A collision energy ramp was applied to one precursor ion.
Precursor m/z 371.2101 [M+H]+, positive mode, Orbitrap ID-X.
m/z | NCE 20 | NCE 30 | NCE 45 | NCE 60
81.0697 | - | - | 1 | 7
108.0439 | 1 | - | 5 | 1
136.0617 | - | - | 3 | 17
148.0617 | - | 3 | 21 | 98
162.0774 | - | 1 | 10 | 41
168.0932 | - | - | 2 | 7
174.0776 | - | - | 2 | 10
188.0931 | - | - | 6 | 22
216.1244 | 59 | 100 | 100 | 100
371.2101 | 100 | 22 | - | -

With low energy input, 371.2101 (C18H24FN8+) is the prominent product ion; with high energy input, 216.1244 (C11H14N5+) is.
Formula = C18H23FN8
Name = 6-ethyl-5-fluoro-N-methyl-N-{[1-(9H-purin-6-yl)piperidin-4-yl]methyl}pyrimidin-4-amine
Smiles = CCc1ncnc(N(C)CC2CCN(c3ncnc4nc[nH]c34)CC2)c1F
